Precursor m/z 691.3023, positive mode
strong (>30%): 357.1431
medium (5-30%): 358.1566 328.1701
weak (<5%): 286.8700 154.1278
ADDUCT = [2M+Na]+
FORMULA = C14H26N2O5S
INSTRUMENT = Bruker timsTOF Pro 2
COLLISION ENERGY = 20/40/60 eV combined
CCS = 255.8
